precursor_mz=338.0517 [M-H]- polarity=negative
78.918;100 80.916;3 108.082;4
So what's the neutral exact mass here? 339.0582
Write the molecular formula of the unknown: C14H18BrN3O2
What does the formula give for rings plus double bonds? 7
Substructure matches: urea, pyridine, aryl bromide
Deduced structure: Cc1ncc(Br)cc1NC(=O)N1CCOCC2(CC2)C1
Instrument: Bruker timsTOF Pro 2
CE: 60 eV
CCS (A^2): 183.3
